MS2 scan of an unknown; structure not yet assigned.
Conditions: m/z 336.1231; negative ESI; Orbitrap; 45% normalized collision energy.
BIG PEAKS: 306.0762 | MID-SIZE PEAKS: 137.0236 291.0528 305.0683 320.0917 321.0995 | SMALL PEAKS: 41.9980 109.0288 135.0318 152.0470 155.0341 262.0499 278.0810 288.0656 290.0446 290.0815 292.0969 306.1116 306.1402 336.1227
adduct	[M-H]-
fragments	320.0917 C19H14NO4-; 306.0762 C18H12NO4-; 305.0683 C18H11NO4-
diagnostic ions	41.9980 = cyanate
formula	C20H19NO4
smiles	COc1cc(C(=O)Nc2ccc3ccccc3c2)cc(OC)c1OC
